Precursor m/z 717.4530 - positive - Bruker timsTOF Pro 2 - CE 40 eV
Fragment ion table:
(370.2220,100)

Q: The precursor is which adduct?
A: [2M+Na]+
Q: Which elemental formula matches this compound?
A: C18H29N5O2
Q: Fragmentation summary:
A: 370.2220 C18H29N5NaO2+
